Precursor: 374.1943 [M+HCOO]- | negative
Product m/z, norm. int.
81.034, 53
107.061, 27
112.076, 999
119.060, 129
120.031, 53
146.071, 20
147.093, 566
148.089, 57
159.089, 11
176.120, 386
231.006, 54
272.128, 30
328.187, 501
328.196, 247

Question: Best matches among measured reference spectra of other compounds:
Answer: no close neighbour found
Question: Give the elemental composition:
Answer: C16H23N7O
Question: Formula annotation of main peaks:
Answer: 328.187 C16H22N7O-; 120.031 C4H2N5-; 119.060 C7H7N2-; 112.076 C6H10NO-; 81.034 C5H5O-
Question: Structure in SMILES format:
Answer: C1CC(CC(=O)NCC2CC(C)N(c3ccc4nnnn4n3)C2)C1
Question: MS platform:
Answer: Bruker timsTOF Pro 2
Question: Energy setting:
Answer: 40 eV
Question: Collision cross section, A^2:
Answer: 193.1
